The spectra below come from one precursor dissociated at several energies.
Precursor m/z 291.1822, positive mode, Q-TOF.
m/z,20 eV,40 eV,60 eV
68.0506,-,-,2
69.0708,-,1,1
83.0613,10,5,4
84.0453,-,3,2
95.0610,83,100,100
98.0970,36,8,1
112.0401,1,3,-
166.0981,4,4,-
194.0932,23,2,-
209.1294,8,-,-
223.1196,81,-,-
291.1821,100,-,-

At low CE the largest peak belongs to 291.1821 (C15H23N4O2+); by high CE, 95.0610 (C5H7N2+) is largest.
adduct: [M+H]+
fragments: 223.1196 C10H15N4O2+, 194.0932 C9H12N3O2+, 98.0970 C6H12N+, 95.0610 C5H7N2+, 83.0613 C4H7N2+
formula: C15H22N4O2
smiles: Cn1nccc1CNC(=O)C1CC(=O)N(C2CCCC2)C1
